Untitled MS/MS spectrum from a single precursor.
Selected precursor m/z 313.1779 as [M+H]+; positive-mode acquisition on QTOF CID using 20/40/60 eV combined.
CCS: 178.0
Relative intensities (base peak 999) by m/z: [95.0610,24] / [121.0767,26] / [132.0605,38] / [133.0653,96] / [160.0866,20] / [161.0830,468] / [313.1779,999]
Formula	C16H20N6O
Groups	alcohol, aniline nitrogen, pyridine, pyrrolidine, pyrazole
Smiles	Cn1cc(C2CN(c3ccnc4c3cnn4C)CC2CO)cn1
